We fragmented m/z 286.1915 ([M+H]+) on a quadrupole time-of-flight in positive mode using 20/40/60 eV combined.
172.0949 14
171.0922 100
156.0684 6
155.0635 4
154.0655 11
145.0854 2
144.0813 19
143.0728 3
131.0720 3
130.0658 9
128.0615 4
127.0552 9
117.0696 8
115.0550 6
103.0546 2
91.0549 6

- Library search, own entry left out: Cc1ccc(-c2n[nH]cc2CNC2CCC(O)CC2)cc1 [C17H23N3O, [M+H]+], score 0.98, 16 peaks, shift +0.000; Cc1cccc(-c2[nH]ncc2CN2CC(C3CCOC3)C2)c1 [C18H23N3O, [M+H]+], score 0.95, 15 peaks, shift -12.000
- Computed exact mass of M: 285.1841
- Candidate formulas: C17H23N3O (+0.4 ppm), C7H21F2N9O (+1.8 ppm), C12H23F4N3 (+5.0 ppm); 10 CHNOPSFCl formulas within 10 ppm
- Formula: C17H23N3O
- Major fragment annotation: 171.0922 C11H11N2+, 156.0684 C10H8N2+, 154.0655 C11H8N+, 91.0549 C7H7+
- What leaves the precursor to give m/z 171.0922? C6H13NO
- Structure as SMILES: c1c(C)cccc1-c1[nH]ncc1CNC1CCC(O)CC1
